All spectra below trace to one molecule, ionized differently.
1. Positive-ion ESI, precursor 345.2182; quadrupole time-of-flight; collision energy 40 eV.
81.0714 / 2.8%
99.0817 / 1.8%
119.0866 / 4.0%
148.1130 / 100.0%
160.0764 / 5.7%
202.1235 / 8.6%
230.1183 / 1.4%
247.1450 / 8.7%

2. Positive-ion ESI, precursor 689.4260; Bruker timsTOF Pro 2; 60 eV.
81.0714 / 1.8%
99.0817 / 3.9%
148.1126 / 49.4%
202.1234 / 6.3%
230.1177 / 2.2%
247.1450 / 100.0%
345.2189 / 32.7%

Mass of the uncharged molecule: 344.2109 from 345.2182 as [M+H]+; 344.2094 from 689.4260 as [2M+H]+.
Chemical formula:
C20H28N2O3
Main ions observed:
from the [M+H]+ precursor, 247.1450 C14H19N2O2+; 202.1235 C13H16NO+; 160.0764 C10H10NO+; 148.1130 C10H14N+; 119.0866 C9H11+
What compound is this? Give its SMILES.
Cc1cc(C)c(N2CC(C(=O)NC3(C)CCOCC3)CC2=O)c(C)c1
